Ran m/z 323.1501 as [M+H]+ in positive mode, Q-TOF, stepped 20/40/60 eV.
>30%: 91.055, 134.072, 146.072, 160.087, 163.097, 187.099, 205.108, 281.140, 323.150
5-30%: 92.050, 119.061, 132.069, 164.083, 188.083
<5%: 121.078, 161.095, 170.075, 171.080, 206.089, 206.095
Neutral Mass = 322.1430
Fragments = 205.108 C10H13N4O+; 187.099 C10H11N4+; 160.087 C9H10N3+; 146.072 C8H8N3+; 91.055 C7H7+
Diagnostic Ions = 91.055 = benzyl/tropylium
Formula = C18H18N4O2
Rdbe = 12
Smiles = c1(NC(C)=O)cccc(NCc2noc(Cc3ccccc3)n2)c1
Name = N-(3-{[(5-benzyl-1,2,4-oxadiazol-3-yl)methyl]amino}phenyl)acetamide
